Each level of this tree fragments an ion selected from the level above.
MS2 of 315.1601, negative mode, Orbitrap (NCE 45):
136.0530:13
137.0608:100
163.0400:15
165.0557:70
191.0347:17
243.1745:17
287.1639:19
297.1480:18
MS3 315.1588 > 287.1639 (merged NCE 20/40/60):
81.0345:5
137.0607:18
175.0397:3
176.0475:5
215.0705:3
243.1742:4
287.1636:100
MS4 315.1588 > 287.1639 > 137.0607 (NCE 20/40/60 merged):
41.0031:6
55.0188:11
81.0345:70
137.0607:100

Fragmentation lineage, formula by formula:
C19H23O4- -(CO)-> C18H23O3- -(C10H14O)-> C8H9O2-
adduct: [M-H]-
formula: C19H24O4
smiles: CCC(C)C=C(C)C=CC(=O)Cc1cc(O)c(C)c(O)c1C=O
name: 6-[(3E,5E,7S)-5,7-dimethyl-2-oxonona-3,5-dienyl]-2,4-dihydroxy-3-methylbenzaldehyde
main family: Trichocomaceae
